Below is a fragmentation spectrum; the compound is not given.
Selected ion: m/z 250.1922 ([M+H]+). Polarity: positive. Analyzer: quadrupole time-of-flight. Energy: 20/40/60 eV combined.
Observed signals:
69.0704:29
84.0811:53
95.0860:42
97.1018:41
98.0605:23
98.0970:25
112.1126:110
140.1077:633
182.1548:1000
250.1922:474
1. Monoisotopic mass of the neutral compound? 249.1841
2. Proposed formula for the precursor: C14H24N3O+
3. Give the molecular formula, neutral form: C14H23N3O
4. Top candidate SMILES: CC(CC(=O)N1CCCCCCC1)n1ccnc1
